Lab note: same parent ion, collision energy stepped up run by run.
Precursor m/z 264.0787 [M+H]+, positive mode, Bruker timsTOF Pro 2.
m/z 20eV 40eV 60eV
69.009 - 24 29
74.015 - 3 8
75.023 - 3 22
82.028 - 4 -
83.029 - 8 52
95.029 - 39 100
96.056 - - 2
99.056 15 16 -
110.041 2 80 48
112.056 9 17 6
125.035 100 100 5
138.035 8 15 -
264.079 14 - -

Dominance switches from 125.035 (C5H5N2O2+) to 95.029 (C6H4F+) across the collision energy range.
- Elemental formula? C12H10FN3O3
- Structure, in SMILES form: Cc1conc1NC(=O)C(=O)Nc1cccc(F)c1
